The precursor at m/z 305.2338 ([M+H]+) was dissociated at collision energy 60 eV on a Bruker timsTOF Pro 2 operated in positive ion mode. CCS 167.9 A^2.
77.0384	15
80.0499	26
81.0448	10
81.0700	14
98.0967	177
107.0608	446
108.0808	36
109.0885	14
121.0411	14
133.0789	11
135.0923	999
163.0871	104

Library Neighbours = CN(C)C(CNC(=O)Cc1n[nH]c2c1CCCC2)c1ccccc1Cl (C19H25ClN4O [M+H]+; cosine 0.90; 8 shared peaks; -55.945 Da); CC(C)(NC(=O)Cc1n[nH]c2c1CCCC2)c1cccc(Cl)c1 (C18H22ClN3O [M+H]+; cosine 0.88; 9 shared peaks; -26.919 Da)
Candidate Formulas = C17H28N4O (+0.7 ppm), C17H36S2 (+2.2 ppm), C16H32O5 (+5.1 ppm), C16H33ClN2O (-5.3 ppm), C17H33FOS (+9.6 ppm); 8 CHNOPSFCl formulas within 10 ppm
Formula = C17H28N4O
Smiles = CN(C)C1CCCN(C(=O)Cc2cnn3c2CCCC3)CC1
